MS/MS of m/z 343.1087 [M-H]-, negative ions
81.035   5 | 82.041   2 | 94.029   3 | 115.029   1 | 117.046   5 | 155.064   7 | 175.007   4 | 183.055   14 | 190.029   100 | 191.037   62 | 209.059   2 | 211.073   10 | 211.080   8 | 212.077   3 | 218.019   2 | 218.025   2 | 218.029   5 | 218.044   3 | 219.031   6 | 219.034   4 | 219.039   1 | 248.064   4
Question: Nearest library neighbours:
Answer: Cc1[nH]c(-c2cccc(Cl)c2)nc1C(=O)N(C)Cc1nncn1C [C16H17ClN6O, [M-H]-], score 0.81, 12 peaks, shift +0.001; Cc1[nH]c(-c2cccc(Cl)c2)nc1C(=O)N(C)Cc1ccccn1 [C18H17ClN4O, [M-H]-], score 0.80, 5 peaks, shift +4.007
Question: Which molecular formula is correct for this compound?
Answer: C16H17ClN6O
Question: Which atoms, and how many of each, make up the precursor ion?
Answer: C16H16ClN6O-
Question: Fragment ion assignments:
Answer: 248.064 C12H11ClN3O-; 218.029 C11H7ClN2O-
Question: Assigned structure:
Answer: Cc1[nH]c(-c2cccc(Cl)c2)nc1C(=O)N(C)Cc1ncnn1C
Question: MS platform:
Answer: Bruker timsTOF Pro 2
Question: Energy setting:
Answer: 60 eV
Question: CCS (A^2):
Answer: 181.3
